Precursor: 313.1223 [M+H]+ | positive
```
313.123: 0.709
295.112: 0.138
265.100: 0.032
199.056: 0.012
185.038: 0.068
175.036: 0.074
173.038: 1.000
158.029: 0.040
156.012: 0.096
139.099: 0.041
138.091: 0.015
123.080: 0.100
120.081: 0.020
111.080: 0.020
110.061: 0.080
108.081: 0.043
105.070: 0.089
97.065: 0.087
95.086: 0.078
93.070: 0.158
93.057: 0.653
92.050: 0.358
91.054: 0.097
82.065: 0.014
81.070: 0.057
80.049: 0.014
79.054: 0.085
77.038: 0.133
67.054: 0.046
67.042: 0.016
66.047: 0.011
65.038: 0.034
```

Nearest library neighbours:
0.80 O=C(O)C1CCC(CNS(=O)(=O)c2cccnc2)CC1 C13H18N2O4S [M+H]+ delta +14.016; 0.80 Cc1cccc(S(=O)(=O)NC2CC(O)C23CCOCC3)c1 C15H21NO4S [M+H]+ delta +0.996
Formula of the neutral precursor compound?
C14H20N2O4S
Exercise: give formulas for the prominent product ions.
295.112 C14H19N2O3S+; 93.070 C7H9+; 93.057 C6H7N+; 92.050 C6H6N+; 77.038 C6H5+
Connectivity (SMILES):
C12(CCOCC1)C(O)CC2NS(=O)(=O)c1ccc(C)nc1
Which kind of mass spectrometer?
Bruker timsTOF Pro 2
Energy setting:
stepped 20/40/60 eV
CCS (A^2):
172.2
